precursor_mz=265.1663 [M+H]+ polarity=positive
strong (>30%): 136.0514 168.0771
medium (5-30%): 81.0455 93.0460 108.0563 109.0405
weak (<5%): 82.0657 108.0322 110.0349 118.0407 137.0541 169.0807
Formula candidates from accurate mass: C13H20N4O2 (+1.5 ppm), C10H21FN4O3 (-2.8 ppm), C13H28OS2 (+3.3 ppm), C8H21ClN8 (+4.7 ppm), C12H24O6 (+6.6 ppm); 7 CHNOPSFCl formulas within 10 ppm. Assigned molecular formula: C13H20N4O2. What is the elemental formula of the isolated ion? C13H21N4O2+. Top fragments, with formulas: 168.0771 C7H10N3O2+; 136.0514 C6H6N3O+; 109.0405 C5H5N2O+. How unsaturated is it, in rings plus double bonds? 6. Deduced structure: COCCn1cc(NC(=O)N2CC=C(C)CC2)cn1. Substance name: N-[1-(2-methoxyethyl)-1H-pyrazol-4-yl]-4-methyl-1,2,3,6-tetrahydropyridine-1-carboxamide. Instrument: Bruker timsTOF Pro 2. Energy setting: 40 eV. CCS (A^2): 168.0.
